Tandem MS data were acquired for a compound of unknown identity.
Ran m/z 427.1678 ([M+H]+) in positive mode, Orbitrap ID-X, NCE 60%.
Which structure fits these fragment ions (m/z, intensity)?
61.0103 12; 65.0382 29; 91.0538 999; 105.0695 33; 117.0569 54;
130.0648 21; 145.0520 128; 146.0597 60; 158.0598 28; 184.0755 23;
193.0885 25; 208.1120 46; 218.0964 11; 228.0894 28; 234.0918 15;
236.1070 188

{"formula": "C23H26N2O4S", "smiles": "COC(=O)C(CCSC)NC(=O)Cn1ccc2cc(OCc3ccccc3)ccc21"}
